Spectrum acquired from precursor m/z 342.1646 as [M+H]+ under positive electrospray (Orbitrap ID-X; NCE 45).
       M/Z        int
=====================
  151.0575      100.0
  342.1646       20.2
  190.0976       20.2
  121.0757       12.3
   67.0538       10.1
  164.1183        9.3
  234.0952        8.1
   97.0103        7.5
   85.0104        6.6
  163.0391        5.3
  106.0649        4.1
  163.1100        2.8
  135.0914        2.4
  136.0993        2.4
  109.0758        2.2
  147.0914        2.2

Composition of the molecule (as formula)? C19H23N3OS. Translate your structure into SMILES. n1c2c(c3n1CCN(C(=O)C1(c4cccs4)CCCC1)C3)CCC2.
